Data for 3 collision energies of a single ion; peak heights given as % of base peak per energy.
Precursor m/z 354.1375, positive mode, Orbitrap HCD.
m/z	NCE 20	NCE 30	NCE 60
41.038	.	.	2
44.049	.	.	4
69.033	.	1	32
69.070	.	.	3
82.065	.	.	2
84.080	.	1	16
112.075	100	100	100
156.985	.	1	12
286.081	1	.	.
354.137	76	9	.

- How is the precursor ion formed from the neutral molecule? [M+H]+
- Write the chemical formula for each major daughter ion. 156.985 C7H3ClFO+; 112.075 C6H10NO+; 84.080 C5H10N+; 69.033 C4H5O+
- Predicted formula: C17H21ClFN3O2
- Can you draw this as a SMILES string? O=C1CCCN1CCN1CCN(C(=O)c2ccc(Cl)cc2F)CC1
